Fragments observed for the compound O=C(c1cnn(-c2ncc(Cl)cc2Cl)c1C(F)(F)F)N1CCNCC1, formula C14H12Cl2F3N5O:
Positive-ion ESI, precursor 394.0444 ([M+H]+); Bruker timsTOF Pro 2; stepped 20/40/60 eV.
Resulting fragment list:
# >30%
100.076 [C5H10NO+] 307.954
# 5-30%
134.044 137.948 245.064 266.996 394.046 [C14H13Cl2F3N5O+]
Collision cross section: 210.7
